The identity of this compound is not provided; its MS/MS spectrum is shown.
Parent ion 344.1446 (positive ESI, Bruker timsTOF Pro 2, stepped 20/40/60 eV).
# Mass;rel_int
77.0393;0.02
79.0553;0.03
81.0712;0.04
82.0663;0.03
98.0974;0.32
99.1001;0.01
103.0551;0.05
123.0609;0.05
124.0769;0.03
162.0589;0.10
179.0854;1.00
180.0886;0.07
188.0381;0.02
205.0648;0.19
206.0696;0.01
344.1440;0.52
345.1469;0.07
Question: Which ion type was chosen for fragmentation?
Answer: [M+H]+
Question: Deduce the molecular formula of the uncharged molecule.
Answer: C15H22FN3O3S
Question: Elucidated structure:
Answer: NS(=O)(=O)CC1CCN(C(=O)NCCc2ccccc2F)CC1
